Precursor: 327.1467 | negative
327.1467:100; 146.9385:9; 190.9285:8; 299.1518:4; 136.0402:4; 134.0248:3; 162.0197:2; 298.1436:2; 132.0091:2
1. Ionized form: [M-H]-
2. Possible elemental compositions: C17H20N4O3 (+1.3 ppm), C15H22F2N4S (+2.0 ppm), C14H27ClF2N2S (-3.6 ppm), C12H21ClN8O (+3.9 ppm); 21 CHNOPSFCl formulas within 5 ppm
3. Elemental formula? C17H20N4O3
4. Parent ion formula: C17H19N4O3-
5. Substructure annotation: urea; benzene ring; piperidine; pyrazole
6. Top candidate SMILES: O=C(Nc1ccc2c(c1)OCO2)N1CCC(Cn2cccn2)CC1
7. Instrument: Orbitrap ID-X
8. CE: NCE 20%
